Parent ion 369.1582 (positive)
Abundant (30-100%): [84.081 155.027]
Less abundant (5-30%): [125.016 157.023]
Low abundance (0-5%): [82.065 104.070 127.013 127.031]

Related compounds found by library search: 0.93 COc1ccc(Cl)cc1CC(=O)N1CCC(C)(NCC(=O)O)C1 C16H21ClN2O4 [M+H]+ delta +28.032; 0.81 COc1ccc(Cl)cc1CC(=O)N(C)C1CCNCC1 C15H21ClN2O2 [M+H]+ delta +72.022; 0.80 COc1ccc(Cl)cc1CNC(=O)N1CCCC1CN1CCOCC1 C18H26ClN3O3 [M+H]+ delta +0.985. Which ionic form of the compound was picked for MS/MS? [M+H]+. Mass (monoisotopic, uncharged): 368.1503. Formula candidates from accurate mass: C18H25ClN2O4 (+1.7 ppm), C17H25N2O5P (+2.2 ppm), C16H27ClF2N2OS (+2.3 ppm), C13H25ClF4N2O3 (+5.3 ppm), C17H28ClF2O2P (+7.0 ppm); 82 CHNOPSFCl formulas within 10 ppm. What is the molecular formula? C18H25ClN2O4. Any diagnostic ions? 125.016 = chlorobenzyl; 84.081 = tetrahydropyridinium (piperidine type). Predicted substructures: carboxylic acid; amide; methoxy; tertiary amine; benzene ring; piperidine; aryl chloride. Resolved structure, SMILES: CCN(CC(=O)O)C1CCN(C(=O)Cc2cc(Cl)ccc2OC)CC1. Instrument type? Bruker timsTOF Pro 2. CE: 40 eV. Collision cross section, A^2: 181.7.
